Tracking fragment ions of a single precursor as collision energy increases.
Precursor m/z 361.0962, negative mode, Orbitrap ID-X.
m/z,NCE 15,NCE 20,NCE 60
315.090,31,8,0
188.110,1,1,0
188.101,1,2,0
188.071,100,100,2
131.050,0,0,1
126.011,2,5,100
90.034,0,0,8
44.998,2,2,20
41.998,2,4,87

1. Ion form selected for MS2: [M+HCOO]-
2. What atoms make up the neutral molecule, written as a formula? C17H17ClN2O2
3. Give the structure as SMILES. C1(O)(CNC(=O)Nc2ccccc2Cl)CCc2ccccc21
